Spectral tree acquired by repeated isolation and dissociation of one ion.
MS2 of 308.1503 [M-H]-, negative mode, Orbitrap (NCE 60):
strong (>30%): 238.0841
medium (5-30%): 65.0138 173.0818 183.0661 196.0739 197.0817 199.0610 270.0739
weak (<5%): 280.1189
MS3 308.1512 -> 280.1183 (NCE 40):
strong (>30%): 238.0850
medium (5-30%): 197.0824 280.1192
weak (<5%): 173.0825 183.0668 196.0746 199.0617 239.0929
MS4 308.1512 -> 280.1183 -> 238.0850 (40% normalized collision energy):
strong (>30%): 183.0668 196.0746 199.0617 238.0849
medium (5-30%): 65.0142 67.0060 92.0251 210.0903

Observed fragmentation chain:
C17H18N5O- -(C2H4)-> C15H14N5O- -(C2H4N)-> C13H10N4O-
{"formula": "C17H19N5O", "smiles": "Cc1cccc(-c2nc3nc(CN4CCCC4)cc(=O)n3[nH]2)c1", "name": "2-(3-METHYLPHENYL)-5-[(PYRROLIDIN-1-YL)METHYL]-4H,7H-[1,2,4]TRIAZOLO[1,5-A]PYRIMIDIN-7-ONE"}
